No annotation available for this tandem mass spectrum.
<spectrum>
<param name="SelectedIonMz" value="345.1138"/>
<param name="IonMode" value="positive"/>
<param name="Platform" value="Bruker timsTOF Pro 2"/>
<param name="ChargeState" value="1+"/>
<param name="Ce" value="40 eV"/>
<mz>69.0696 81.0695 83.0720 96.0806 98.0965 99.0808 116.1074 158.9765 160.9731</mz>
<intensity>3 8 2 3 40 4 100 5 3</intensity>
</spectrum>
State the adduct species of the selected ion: [M+H]+. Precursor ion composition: C16H23Cl2N2O2+. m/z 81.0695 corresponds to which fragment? C6H9+. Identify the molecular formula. C16H22Cl2N2O2. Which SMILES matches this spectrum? CC1CCN(C(=O)NCCCc2ccc(Cl)cc2Cl)C1CO.
